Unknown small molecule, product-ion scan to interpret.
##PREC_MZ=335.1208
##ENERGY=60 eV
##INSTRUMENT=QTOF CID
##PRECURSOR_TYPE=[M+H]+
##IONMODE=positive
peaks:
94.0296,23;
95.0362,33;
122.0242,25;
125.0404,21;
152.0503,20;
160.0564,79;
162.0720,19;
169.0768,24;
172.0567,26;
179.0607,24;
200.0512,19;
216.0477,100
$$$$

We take [M+H]+, so the intact neutral weighs 335.1208 - 1.0073 = 334.1135 Da.
Taking C17H16F2N2O3 from the 75 candidates at 10 ppm (+1.9 ppm error, RDBE 10).
So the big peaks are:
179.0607 C12H7N2+, loss of C5H10F2O3
172.0567 C8H8F2NO+, loss of C9H9NO2
152.0503 C8H7FNO+, loss of C9H10FNO2
95.0362 C5H5NO+, loss of C12H12F2NO2
Assigned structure O=C(Nc1cccc(C(F)F)c1)c1ccnc(OC2CCOC2)c1; molecular formula C17H16F2N2O3.
